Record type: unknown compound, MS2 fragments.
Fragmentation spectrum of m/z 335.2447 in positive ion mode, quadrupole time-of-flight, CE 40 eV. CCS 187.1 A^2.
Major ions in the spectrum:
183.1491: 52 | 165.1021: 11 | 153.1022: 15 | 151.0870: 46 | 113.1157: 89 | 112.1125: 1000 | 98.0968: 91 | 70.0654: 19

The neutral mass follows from [M+H]+ as 335.2447 - 1.0073 = 334.2374 Da.
Taking C18H30N4O2 from the 14 candidates at 10 ppm (+1.6 ppm error, RDBE 6).
Interpretation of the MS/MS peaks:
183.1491 C10H19N2O+, loss of C8H12N2O
151.0870 C8H11N2O+, loss of C10H20N2O
112.1125 C7H14N+, loss of C11H17N3O2
98.0968 C6H12N+, loss of C12H19N3O2
Proposed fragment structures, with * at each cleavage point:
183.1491 *CNC(C)C(=O)N1CCC(C)CC1
151.0870 *C1CCOC1c1cnn(C)c1
98.0968 *N1CCC(C)CC1
The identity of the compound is CC1CCN(C(=O)C(C)NCC2CCOC2c2cnn(C)c2)CC1, formula C18H30N4O2.
